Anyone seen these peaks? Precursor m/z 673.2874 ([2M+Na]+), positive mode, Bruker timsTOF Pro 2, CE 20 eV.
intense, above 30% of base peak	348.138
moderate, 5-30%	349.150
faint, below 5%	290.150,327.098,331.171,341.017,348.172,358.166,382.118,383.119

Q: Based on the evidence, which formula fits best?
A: C17H21F2NO3
Q: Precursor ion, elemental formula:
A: C34H42F4N2NaO6+
Q: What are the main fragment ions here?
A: 348.138 C17H21F2NNaO3+
